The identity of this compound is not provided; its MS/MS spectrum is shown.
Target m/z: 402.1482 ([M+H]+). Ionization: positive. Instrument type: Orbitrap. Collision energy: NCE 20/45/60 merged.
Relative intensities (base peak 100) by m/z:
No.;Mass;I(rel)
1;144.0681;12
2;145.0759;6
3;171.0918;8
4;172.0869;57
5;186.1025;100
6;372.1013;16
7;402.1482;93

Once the [M+H]+ adduct is accounted for, M = 402.1482 - 1.0073 = 401.1409 Da.
The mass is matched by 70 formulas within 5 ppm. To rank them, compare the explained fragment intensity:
C20H23N3O4S 0.0 ppm, 100%
C12H19N9O7 +0.4 ppm, 100%
C23H20ClN5 +0.5 ppm, 100%
C18H17F2N7O2 -0.6 ppm, 100%
Fragment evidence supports C20H23N3O4S and C12H19N9O7 equally; accepted formula C20H23N3O4S at 0.0 ppm with RDBE 11.
MS2 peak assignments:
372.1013 C18H18N3O4S+, loss of C2H6
186.1025 C11H12N3+, loss of C9H12O4S
172.0869 C10H10N3+, loss of C10H14O4S
171.0918 C11H11N2+, loss of C9H13NO4S
145.0759 C9H9N2+, loss of C11H15NO4S
144.0681 C9H8N2+, loss of C11H16NO4S
Everything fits c1(OC)cc(S(=O)(=O)NC(C)c2ccc(-n3ccnc3)cc2)c(OC)cc1C, a C20H23N3O4S molecule.
